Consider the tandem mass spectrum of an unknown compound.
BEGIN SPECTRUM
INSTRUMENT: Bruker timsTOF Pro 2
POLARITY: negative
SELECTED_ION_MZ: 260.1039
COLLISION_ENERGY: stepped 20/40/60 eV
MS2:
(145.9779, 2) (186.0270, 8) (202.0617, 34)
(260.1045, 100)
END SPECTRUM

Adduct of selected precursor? [M-H]-. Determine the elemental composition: C13H15N3O3. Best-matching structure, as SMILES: COC1CN(C(=O)c2ccc3c(c2)[nH]c(=O)n3C)C1. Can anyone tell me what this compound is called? 5-(3-methoxyazetidine-1-carbonyl)-1-methyl-2,3-dihydro-1H-1,3-benzodiazol-2-one.
